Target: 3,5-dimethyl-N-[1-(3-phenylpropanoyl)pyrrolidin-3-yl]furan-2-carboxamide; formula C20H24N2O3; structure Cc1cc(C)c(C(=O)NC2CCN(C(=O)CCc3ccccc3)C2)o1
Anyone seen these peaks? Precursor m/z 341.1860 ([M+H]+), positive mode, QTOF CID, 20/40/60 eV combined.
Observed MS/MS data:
91.055:6[C7H7+] 105.070:17[C8H9+] 113.072:7[C5H9N2O+] 123.045:100[C7H7O2+] 209.129:52[C11H17N2O2+] 341.187:39[C20H25N2O3+]
